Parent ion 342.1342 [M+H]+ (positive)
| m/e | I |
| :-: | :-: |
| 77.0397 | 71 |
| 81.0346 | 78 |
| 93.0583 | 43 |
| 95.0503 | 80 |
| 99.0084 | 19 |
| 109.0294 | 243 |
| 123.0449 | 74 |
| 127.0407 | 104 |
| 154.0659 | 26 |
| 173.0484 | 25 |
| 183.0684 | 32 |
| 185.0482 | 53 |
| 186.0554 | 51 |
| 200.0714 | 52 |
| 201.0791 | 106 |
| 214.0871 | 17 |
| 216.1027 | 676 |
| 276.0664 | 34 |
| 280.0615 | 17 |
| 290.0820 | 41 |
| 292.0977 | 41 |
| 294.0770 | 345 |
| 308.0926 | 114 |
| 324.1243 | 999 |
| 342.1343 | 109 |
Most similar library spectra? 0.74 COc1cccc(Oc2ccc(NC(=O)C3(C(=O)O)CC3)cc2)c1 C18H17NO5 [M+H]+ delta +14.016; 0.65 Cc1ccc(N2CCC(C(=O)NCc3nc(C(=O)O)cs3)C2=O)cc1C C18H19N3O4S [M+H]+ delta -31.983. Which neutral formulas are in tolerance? C19H19NO5 (+1.8 ppm), C13H20N5O4P (+4.8 ppm), C11H21ClF5N3O (-7.1 ppm); 58 CHNOPSFCl formulas within 10 ppm. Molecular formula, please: C19H19NO5. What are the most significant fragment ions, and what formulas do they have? 324.1243 C19H18NO4+, 308.0926 C18H14NO4+, 294.0770 C17H12NO4+, 216.1027 C13H14NO2+, 201.0791 C12H11NO2+, 127.0407 C6H7O3+, 109.0294 C6H5O2+, 95.0503 C6H7O+. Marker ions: 77.0397 = phenyl. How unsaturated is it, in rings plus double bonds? 11. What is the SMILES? COc1ccccc1Oc1ccc(NC(=O)C2(C(=O)O)CC2C)cc1. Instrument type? Bruker timsTOF Pro 2. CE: stepped 20/40/60 eV. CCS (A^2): 187.3.
